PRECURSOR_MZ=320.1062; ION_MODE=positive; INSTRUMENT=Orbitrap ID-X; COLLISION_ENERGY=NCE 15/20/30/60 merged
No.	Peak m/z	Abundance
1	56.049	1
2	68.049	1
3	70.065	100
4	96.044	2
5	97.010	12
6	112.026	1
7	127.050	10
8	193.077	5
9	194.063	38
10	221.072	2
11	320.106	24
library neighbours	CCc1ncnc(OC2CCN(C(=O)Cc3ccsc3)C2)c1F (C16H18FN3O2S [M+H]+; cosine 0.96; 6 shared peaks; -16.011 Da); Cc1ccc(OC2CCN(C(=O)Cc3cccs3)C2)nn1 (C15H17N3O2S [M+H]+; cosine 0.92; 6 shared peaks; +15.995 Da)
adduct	[M+H]+
neutral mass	319.0991
formula	C15H17N3O3S
diagnostic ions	70.065 = pyrrolinium (proline/pyrrolidine immonium)
groups	amide, methoxy, pyrrolidine, thiophene
smiles	COc1nccnc1OC1CCN(C(=O)Cc2ccsc2)C1
